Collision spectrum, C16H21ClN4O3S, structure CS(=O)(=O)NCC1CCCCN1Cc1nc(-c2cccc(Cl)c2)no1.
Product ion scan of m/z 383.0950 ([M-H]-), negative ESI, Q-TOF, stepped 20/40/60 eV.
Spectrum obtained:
strong (>30%): 78.987 [CH3O2S-] 191.086 [C7H15N2O2S-] 383.095 [C16H20ClN4O3S-]
medium (5-30%): 63.963 [O2S-] 168.114 [C8H14N3O-] 203.084 246.091 305.117 [C15H18ClN4O-]
weak (<5%): 137.071 [C7H9N2O-] 203.086 246.095
Collision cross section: 197.8
